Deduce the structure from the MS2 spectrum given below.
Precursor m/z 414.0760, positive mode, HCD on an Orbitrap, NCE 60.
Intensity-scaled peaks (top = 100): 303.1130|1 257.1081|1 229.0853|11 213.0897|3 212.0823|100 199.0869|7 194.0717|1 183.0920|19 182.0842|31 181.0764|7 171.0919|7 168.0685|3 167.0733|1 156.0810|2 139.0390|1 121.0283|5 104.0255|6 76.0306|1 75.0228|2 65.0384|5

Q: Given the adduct [M+H]+, what is the neutral mass? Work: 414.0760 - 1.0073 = 413.0687 Da.
Q: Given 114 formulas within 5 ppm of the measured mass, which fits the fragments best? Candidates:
C10H14F6N5O4P -0.1 ppm, 100%
C18H13FN5O4P -0.5 ppm, 100%
C19H15N3O6S +1.4 ppm, 100%
Fragment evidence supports C19H15N3O6S and C10H14F6N5O4P equally; accepted formula C19H15N3O6S at +1.4 ppm with RDBE 14.
Main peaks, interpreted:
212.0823 C12H10N3O+, loss of C7H6O5S
199.0869 C12H11N2O+, loss of C7H5NO5S
183.0920 C12H11N2+, loss of C7H5NO6S
181.0764 C12H9N2+, loss of C7H7NO6S
171.0919 C11H11N2+, loss of C8H5NO6S
121.0283 C7H5O2+, loss of C12H11N3O4S
104.0255 C7H4O+, loss of C12H12N3O5S
Bond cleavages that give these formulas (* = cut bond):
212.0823 *Nc1cc(-c2cccnc2)c(C)cc1[N+](*)=O
199.0869 *c1cc(-c2cccnc2)c(C)cc1[N+](*)=O
183.0920 *Nc1cc(-c2cccnc2)c(C)cc1*
181.0764 *Nc1cc(-c2cccnc2)c(C)cc1*
The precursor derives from Alofanib (C19H15N3O6S), SMILES Cc1cc([N+](=O)[O-])c(NS(=O)(=O)c2cccc(C(=O)O)c2)cc1-c1cccnc1.
